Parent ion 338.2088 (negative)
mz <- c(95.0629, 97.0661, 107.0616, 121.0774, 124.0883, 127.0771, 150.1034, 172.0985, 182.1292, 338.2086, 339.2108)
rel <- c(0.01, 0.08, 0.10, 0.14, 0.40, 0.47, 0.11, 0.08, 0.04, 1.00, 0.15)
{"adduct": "[M-H]-", "candidate_formulas": "C17H29N3O4 (+0.8 ppm), C11H30N7O3P (+3.8 ppm), C18H30FN3S (+4.8 ppm); 24 CHNOPSFCl formulas within 10 ppm", "formula": "C17H29N3O4", "fragments": "182.1292 C9H16N3O-, 172.0985 C8H14NO3-, 150.1034 C8H12N3-, 127.0771 C7H11O2-, 124.0883 C6H10N3-, 121.0774 C7H9N2-, 107.0616 C6H7N2-, 97.0661 C6H9O-", "smiles": "COCCn1nc(C)c(CNC(=O)C(C)(O)C2CCOCC2)c1C", "name": "2-hydroxy-N-{[1-(2-methoxyethyl)-3,5-dimethyl-1H-pyrazol-4-yl]methyl}-2-(oxan-4-yl)propanamide", "instrument": "Bruker timsTOF Pro 2", "collision_energy": "20/40/60 eV combined", "ccs": "184.2"}
